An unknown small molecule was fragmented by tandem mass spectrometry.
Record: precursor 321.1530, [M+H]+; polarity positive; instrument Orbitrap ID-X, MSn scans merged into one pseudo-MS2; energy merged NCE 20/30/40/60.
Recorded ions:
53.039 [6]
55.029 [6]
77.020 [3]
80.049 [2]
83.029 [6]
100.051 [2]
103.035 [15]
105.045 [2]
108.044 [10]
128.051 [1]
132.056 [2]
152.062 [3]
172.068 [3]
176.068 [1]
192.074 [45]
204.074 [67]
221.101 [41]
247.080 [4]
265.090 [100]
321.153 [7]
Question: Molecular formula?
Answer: C13H19F3N4O2
Question: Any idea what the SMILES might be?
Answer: n1nc(CNC(=O)OC(C)(C)C)n2c1CCC(C(F)(F)F)C2
